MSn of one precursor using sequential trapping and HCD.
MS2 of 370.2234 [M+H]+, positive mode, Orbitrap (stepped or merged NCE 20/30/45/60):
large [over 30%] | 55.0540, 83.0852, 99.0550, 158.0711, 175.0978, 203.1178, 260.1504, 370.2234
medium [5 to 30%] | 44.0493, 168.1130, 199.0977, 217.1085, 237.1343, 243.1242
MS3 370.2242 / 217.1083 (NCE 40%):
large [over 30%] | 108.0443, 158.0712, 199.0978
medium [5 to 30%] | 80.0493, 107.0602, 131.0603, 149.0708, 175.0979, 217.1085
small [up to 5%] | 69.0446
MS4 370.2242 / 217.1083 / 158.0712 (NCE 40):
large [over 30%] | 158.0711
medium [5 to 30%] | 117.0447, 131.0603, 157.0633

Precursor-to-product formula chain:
C20H28N5O2+, minus C9H15NO gives C11H13N4O+, minus C2H5NO gives C9H8N3+
1. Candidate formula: C20H27N5O2
2. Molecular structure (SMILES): CC(CC(=O)NCc1cccnc1-n1ccnc1)NC(=O)C1CCCCC1
